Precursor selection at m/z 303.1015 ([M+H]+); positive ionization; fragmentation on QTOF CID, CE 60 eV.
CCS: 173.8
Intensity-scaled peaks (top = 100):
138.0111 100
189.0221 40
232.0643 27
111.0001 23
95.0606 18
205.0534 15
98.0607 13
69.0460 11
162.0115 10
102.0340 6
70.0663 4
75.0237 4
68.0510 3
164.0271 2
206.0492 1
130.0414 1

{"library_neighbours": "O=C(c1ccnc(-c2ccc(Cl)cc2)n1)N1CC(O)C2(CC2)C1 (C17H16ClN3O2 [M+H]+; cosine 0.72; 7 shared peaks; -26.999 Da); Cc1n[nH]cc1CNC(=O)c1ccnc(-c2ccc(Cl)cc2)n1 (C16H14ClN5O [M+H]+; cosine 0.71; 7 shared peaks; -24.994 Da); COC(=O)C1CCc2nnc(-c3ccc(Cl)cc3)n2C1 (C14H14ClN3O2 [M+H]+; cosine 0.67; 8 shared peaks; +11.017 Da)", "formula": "C15H15ClN4O", "name": "3-{[2-(3-chlorophenyl)pyrimidin-4-yl]amino}-1-methylpyrrolidin-2-one", "smiles": "CN1CCC(Nc2ccnc(-c3cccc(Cl)c3)n2)C1=O"}
